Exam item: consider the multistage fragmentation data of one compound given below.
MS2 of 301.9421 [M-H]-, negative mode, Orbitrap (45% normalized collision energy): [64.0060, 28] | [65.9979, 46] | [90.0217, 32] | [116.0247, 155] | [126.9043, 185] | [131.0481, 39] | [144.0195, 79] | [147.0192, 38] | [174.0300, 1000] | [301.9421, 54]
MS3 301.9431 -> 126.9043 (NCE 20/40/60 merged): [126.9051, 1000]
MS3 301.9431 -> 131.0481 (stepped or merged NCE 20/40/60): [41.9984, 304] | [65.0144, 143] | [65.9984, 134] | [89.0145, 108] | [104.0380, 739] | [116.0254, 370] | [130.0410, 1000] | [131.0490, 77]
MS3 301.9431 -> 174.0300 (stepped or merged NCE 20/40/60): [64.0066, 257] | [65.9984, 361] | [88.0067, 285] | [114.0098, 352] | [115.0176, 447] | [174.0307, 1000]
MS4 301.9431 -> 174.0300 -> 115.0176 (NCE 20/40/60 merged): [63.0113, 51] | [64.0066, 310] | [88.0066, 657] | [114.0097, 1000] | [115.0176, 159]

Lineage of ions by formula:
C8H5IN3O2- -(C8H5N3O2)-> I-
C8H5IN3O2- -(CIO2)-> C7H5N3-
C8H5IN3O2- -(HI)-> C8H4N3O2- -(C2H3O2)-> C6HN3-
1. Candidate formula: C8H6IN3O2
2. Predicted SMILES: COC(=O)c1cnc2n[nH]c(I)c2c1
3. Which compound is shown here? METHYL 3-IODO-1H-PYRAZOLO[3,4-B]PYRIDINE-5-CARBOXYLATE
